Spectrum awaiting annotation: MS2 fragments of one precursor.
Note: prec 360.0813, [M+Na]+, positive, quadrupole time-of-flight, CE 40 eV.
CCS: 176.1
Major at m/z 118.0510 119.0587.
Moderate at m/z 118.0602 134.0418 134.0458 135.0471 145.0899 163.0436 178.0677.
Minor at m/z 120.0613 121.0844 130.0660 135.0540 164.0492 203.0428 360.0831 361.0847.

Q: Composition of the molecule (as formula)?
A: C15H19N3O2S2
Q: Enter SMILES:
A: Cc1nc(S(=O)(=O)N2c3ccccc3SC(C)C2C)cn1C
